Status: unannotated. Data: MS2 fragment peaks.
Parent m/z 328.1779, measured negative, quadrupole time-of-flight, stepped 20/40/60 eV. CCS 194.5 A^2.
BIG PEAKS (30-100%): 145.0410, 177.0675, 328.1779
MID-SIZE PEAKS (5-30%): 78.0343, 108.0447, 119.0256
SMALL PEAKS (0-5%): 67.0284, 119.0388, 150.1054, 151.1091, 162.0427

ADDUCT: [M-H]-
FORMULA: C17H23N5O2
GROUPS: methoxy; urea; pyridine; piperidine; imidazole
SMILES: COc1cnccc1C(C)NC(=O)N1CCC(n2ccnc2)CC1
